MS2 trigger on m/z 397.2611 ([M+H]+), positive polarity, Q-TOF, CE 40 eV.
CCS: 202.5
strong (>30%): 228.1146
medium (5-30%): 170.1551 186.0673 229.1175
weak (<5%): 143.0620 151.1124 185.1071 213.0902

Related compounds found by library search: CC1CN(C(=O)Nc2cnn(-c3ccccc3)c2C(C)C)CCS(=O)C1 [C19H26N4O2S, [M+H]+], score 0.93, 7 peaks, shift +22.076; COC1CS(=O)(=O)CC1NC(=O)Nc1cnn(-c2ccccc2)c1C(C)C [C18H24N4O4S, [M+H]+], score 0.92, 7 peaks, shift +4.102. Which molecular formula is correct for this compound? C23H32N4O2. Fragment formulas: 228.1146 C13H14N3O+, 186.0673 C10H8N3O+, 170.1551 C10H20NO+. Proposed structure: C1CCC(C2CCCCO2)CN1C(=O)Nc1cnn(-c2ccccc2)c1C(C)C. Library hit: 3-(oxan-2-yl)-N-[1-phenyl-5-(propan-2-yl)-1H-pyrazol-4-yl]piperidine-1-carboxamide.
